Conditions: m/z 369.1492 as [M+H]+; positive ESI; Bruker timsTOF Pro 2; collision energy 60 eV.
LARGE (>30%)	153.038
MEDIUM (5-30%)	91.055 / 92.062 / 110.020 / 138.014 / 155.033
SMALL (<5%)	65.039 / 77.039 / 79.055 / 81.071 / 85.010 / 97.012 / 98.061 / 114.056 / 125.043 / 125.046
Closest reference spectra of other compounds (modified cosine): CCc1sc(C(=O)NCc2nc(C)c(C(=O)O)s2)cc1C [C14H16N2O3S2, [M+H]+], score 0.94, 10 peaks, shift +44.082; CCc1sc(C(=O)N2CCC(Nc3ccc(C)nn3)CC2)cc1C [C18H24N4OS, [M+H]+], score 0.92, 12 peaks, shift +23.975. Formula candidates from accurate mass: C22H21FO4 (-1.3 ppm), C17H21F5O3 (+2.3 ppm), C17H24N2O5S (+3.6 ppm); 97 CHNOPSFCl formulas within 10 ppm. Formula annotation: C17H24N2O5S. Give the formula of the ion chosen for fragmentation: C17H25N2O5S+. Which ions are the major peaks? 155.033 C7H7O4+; 153.038 C8H9OS+; 138.014 C7H6OS+; 110.020 C6H6S+. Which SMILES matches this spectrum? C(C)(=O)N(CC(=O)O)CC1CN(C(=O)c2cc(C)c(CC)s2)CCO1. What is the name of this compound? 2-(N-{[4-(5-ethyl-4-methylthiophene-2-carbonyl)morpholin-2-yl]methyl}acetamido)acetic acid.
